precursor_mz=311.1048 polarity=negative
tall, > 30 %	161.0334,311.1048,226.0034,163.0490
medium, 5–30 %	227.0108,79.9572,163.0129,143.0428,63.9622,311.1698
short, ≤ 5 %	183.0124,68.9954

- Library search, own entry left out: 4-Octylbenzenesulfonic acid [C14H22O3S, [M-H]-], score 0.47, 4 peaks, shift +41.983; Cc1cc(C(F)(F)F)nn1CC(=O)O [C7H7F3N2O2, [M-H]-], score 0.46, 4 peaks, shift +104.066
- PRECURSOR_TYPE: [M-H]-
- Which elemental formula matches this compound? C12H19F3N2O2S
- Which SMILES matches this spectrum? CC(C)C(C)(C)S(=O)(=O)Cc1cc(C(F)(F)F)nn1C
- Instrument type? Orbitrap ID-X
- Collision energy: NCE 20/30/60 merged
